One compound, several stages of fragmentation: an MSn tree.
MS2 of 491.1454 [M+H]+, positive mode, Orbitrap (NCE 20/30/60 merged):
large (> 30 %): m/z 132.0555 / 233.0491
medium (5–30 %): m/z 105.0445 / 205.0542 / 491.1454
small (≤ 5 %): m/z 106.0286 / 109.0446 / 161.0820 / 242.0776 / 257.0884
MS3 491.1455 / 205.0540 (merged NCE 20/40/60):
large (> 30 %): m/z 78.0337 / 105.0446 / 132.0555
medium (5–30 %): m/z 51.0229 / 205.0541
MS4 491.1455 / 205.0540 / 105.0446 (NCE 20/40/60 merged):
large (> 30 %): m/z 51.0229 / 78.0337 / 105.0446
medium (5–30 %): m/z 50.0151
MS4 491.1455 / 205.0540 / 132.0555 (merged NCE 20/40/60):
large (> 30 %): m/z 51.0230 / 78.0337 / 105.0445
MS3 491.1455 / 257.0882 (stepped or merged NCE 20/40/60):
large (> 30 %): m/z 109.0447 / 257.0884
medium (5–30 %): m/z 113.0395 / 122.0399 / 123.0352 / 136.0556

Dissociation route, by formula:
C25H21F2N6OS+, minus C16H12F2N2O gives C9H9N4S+
C25H21F2N6OS+, minus C10H10N4OS gives C15H11F2N2+
- MolecularFormula: C25H20F2N6OS
- What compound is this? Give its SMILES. Cn1c(SCC(=O)N2N=C(c3ccc(F)cc3)CC2c2ccc(F)cc2)nnc1-c1ccncc1
